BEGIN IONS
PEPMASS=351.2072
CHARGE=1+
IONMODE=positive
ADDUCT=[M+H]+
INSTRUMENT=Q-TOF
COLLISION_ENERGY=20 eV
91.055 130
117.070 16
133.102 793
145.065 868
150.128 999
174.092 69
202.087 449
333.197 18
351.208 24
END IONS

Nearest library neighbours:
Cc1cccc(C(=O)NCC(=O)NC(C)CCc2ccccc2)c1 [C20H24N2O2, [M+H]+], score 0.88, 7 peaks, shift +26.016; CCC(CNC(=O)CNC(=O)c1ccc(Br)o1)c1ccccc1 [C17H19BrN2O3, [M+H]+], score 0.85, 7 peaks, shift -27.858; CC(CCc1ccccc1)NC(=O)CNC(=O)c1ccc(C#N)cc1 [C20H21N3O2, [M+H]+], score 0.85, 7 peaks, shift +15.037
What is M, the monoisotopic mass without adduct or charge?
350.1994
Which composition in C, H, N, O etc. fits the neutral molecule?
C22H26N2O2
Functional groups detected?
amide; benzene ring
Structural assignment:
CC(NC(=O)CNC(=O)c1ccc2c(c1)CCC2)C(C)c1ccccc1
